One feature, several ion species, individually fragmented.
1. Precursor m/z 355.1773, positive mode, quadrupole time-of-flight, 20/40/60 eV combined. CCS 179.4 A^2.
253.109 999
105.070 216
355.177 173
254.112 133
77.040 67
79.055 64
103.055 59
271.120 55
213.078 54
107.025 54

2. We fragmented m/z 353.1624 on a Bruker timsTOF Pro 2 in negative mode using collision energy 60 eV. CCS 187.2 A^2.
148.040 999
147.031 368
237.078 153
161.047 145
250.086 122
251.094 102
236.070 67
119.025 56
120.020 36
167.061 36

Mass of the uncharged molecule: 354.1700 from 355.1773 as [M+H]+, 354.1697 from 353.1624 as [M-H]-.
- What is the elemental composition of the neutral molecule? C19H22N4O3
- Product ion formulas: from the [M+H]+ precursor, 253.109 C14H13N4O+, 105.070 C8H9+, 103.055 C8H7+, 79.055 C6H7+, 77.040 C6H5+
- What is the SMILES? Cc1noc2ncnc(NCc3cccc(COC4CCOCC4)c3)c12
